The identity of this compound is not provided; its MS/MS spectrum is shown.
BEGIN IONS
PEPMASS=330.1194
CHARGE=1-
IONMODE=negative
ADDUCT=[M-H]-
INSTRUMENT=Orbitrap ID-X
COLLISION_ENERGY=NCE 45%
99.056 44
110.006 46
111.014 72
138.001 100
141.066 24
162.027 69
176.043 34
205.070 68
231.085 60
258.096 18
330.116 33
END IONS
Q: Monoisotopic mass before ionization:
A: 331.1256
Q: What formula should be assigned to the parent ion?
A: C13H15F3N5O2-
Q: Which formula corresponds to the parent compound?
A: C13H16F3N5O2
Q: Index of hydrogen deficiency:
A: 7
Q: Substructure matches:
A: amide, aniline nitrogen, piperazine, pyrimidine, trifluoromethyl
Q: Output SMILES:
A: CC(=O)NCC(=O)N1CCN(c2cc(C(F)(F)F)ncn2)CC1
